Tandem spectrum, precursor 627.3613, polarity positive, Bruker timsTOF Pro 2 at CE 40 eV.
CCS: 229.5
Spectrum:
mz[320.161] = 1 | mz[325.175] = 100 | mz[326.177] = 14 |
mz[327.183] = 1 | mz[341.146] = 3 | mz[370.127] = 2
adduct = [2M+Na]+
neutral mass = 302.1855
formula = C15H22N6O
precursor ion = C30H44N12NaO2+
fragments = 325.175 C15H22N6NaO+
